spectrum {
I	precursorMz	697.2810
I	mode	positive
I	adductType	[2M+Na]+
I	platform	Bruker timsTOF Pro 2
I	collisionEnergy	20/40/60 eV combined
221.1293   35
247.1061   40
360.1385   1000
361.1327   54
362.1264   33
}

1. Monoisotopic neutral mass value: 337.1460
2. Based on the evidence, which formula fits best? C16H23N3O3S
3. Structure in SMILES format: O=C(CN1CCOC2CCCCC21)NC(=O)NCc1cccs1
